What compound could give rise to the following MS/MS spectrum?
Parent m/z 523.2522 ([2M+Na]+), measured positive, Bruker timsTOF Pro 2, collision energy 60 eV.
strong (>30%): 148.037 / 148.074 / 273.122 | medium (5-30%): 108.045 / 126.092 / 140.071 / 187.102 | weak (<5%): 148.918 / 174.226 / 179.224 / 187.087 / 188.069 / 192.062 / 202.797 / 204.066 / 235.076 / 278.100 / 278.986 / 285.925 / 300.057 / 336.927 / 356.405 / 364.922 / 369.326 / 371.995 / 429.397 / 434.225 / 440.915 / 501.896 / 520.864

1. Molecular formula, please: C13H18N2O3
2. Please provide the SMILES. CC(CN(C(=O)c1cccn1C)C1CC1)C(=O)O
